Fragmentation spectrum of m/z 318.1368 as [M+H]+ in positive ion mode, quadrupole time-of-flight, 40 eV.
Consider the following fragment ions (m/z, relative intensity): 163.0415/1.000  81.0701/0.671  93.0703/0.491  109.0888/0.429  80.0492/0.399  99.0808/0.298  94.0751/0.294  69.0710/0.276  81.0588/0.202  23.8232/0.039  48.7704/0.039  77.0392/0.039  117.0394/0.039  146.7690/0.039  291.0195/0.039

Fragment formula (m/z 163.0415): C6H11O3S+. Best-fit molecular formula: C14H23NO5S. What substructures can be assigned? carboxylic acid; sulfonamide; pyrrolidine. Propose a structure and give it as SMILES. C1C2CCCC2(C(=O)O)CN1S(=O)(=O)CC1CCOCC1.
